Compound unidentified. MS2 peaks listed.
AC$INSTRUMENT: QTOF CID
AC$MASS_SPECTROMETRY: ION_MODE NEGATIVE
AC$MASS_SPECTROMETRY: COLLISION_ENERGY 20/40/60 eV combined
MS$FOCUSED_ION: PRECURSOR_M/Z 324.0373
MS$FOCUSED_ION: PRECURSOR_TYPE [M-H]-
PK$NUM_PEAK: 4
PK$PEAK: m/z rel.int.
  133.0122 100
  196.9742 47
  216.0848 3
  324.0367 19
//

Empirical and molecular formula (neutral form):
C14H15NO4S2
SMILES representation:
CC1CCC(C(=O)O)N1S(=O)(=O)c1csc2ccccc12
